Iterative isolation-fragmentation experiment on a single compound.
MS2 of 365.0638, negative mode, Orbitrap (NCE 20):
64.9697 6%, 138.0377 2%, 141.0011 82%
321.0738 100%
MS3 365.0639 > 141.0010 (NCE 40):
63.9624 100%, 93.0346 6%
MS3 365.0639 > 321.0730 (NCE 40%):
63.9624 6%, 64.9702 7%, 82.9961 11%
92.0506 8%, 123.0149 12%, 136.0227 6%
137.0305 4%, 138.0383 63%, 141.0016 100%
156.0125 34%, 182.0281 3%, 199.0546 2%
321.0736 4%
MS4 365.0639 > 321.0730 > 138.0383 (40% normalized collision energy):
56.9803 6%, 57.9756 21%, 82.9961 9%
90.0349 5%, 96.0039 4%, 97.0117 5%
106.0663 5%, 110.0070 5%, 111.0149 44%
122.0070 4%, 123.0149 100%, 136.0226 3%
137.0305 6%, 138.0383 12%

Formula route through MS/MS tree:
C16H17N2O4S2- -(C10H12N2O2S)-> C6H5O2S-
C16H17N2O4S2- -(CO2)-> C15H17N2O2S2- -(C8H9NO2S)-> C7H8NS-
- Which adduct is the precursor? [M-H]-
- What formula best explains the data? C16H18N2O4S2
- Structure, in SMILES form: s1ccc(CN2CCN(S(=O)(=O)c3ccccc3)CC2)c1C(=O)O
- Name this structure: 3-{[4-(benzenesulfonyl)piperazin-1-yl]methyl}thiophene-2-carboxylic acid
